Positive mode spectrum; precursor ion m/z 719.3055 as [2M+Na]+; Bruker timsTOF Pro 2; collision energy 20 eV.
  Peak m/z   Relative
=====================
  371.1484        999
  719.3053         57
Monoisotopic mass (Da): 348.1586
Elemental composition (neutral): C20H20N4O2
